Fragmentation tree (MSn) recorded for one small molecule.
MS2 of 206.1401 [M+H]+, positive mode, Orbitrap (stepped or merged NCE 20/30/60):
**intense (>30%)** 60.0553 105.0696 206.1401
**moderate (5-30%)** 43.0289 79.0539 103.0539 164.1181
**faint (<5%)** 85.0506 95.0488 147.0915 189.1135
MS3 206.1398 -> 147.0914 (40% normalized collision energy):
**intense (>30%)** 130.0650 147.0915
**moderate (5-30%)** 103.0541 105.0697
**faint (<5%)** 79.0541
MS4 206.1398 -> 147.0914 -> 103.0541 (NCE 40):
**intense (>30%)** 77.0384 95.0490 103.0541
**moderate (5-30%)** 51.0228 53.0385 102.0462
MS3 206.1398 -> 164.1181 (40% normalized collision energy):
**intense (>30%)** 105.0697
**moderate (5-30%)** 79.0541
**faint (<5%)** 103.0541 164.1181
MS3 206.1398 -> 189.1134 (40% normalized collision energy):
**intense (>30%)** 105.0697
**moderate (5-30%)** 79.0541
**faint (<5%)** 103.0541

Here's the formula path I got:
C10H16N5+ -(CH5N3)-> C9H11N2+ -(CH4N2)-> C8H7+
C10H16N5+ -(CH2N2)-> C9H14N3+
C10H16N5+ -(H3N)-> C10H13N4+
1. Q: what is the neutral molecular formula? C10H15N5
2. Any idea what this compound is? Phenformin
3. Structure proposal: NC(N)=NC(N)=NCCc1ccccc1
